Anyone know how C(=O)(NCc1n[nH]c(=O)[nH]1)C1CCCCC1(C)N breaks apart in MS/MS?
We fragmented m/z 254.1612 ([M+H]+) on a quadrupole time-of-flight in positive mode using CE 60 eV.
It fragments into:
98.0350	1.00 [C3H4N3O+]
96.0813	0.28 [C6H10N+]
95.0861	0.98 [C7H11+]
94.0649	0.07 [C6H8N+]
93.0703	0.22 [C7H9+]
91.0545	0.10
84.0808	0.04 [C5H10N+]
81.0702	0.12 [C6H9+]
81.0571	0.27 [C5H7N+]
80.0506	0.29 [C5H6N+]
79.0547	0.32 [C6H7+]
79.0520	0.04
77.0387	0.52 [C6H5+]
70.0652	0.12 [C4H8N+]
67.0548	0.57 [C5H7+]
65.0390	0.10 [C5H5+]
